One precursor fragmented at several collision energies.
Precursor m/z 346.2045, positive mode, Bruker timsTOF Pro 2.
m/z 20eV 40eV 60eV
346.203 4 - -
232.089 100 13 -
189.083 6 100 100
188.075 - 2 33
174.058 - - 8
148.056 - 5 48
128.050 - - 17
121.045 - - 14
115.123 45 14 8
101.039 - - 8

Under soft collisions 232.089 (C12H11FN3O+) leads; under hard collisions 189.083 (C11H10FN2+) leads.
By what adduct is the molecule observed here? [M+H]+. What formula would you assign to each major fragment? 232.089 C12H11FN3O+; 189.083 C11H10FN2+; 188.075 C11H9FN2+; 115.123 C6H15N2+. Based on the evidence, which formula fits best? C18H24FN5O. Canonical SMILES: CN1CCCN(C(=O)NC(c2ccccc2F)c2nccn2C)CC1.
